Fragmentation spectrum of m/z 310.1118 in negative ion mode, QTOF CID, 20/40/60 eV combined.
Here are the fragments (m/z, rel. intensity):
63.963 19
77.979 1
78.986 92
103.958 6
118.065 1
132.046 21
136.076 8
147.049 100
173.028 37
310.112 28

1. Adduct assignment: [M-H]-
2. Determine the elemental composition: C15H21NO4S
3. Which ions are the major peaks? 173.028 C7H9O3S-, 147.049 C6H11O2S-, 132.046 C8H6NO-, 78.986 CH3O2S-, 63.963 O2S-
4. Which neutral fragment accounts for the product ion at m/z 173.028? C8H11NO
5. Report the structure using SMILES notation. C(O)Cc1ccc(NC(=O)CS(=O)(=O)C2CCCC2)cc1
